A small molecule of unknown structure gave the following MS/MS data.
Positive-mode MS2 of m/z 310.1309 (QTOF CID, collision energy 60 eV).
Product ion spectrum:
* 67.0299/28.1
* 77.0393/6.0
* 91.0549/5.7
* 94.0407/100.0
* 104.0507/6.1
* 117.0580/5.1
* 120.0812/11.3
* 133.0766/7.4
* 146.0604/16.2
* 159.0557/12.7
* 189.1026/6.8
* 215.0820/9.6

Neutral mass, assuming [M+H]+: 310.1309 - 1.0073 = 309.1236 Da.
Accurate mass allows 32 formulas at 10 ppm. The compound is C16H15N5O2 (+3.4 ppm, 12 rings plus double bonds).
Can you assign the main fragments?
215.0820 C12H11N2O2+, loss of C4H5N3
189.1026 C11H13N2O+, loss of C5H3N3O
117.0580 C8H7N+, loss of C8H9N4O2
104.0507 C7H6N+, loss of C9H10N4O2
94.0407 C4H4N3+, loss of C12H12N2O2
91.0549 C7H7+, loss of C9H9N5O2
77.0393 C6H5+, loss of C10H11N5O2; phenyl
Substructures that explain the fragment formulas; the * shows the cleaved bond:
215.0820 *C(=O)Nc1ccc(C)c(-c2nc(C)co2)c1
189.1026 *Nc1ccc(C)c(-c2nc(C)co2)c1
104.0507 *Nc1ccc(C)c(*)c1
94.0407 *c1nccnc1N
Structure: Nc1nccnc1C(=O)Nc1ccc(C)c(-c2nc(C)co2)c1 (C16H15N5O2).
